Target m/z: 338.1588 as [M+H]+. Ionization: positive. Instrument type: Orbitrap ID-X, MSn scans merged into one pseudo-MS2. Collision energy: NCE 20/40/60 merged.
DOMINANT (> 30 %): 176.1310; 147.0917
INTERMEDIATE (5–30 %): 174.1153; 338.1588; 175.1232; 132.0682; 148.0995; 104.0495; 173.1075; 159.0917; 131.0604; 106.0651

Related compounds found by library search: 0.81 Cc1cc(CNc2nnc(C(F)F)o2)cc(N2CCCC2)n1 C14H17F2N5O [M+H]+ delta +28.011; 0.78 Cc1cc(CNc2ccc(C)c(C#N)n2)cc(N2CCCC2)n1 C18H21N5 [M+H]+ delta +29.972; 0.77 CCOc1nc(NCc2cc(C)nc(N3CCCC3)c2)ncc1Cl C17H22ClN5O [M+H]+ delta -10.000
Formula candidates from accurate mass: C16H18F3N5 (+0.3 ppm), C12H24ClN5O4 (-0.5 ppm), C8H22F3N7O2S (+2.2 ppm), C21H23NOS (+4.4 ppm); 17 CHNOPSFCl formulas within 5 ppm
Molecular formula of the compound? C16H18F3N5
Annotated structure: Cc1cc(CNc2nccc(C(F)(F)F)n2)cc(N2CCCC2)n1
